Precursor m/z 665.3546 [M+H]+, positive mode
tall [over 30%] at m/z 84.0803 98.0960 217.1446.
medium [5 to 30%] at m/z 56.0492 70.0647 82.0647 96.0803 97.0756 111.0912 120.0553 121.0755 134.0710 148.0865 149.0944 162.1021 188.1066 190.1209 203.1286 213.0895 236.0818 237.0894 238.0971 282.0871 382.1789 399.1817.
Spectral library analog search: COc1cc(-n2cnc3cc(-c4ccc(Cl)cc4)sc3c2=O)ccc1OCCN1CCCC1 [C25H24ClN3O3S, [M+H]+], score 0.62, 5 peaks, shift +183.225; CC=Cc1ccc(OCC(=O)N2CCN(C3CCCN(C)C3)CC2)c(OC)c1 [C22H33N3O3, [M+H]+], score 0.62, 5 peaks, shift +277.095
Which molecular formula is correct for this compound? C37H44N8O4
Which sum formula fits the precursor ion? C37H45N8O4+
Which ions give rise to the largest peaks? 217.1446 C12H17N4+, 98.0960 C6H12N+, 84.0803 C5H10N+
Q: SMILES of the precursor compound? CC1CN(C2COC2)CCN1c1ccc(Nc2cc(-c3ccnc(N4CCn5c(cc6c5CC(C)(C)C6)C4=O)c3CO)cn(C)c2=O)nc1
Compound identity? Fenebrutinib
Instrument: Orbitrap ID-X
CE: 60% (normalized)
